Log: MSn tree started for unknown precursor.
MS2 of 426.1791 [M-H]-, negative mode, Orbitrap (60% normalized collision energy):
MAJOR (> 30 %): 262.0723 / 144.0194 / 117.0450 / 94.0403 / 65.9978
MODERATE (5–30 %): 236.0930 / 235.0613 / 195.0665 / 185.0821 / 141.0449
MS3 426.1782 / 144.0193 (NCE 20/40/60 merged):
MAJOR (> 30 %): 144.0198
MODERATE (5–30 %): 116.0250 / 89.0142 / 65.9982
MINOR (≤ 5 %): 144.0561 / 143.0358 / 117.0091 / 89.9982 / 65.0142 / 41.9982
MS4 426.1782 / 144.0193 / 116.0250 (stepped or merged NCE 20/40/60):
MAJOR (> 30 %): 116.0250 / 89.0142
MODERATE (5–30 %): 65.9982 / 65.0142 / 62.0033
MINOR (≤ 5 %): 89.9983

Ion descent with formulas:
C22H20N9O-, minus C15H18N6 gives C7H2N3O-, minus CO gives C6H2N3-
{"formula": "C22H21N9O", "smiles": "O=C(c1cn(-c2cc(Nc3ccccc3)ncn2)cn1)N1CCN(c2ncccn2)CC1", "name": "N-PHENYL-6-{4-[4-(PYRIMIDIN-2-YL)PIPERAZINE-1-CARBONYL]-1H-IMIDAZOL-1-YL}PYRIMIDIN-4-AMINE"}
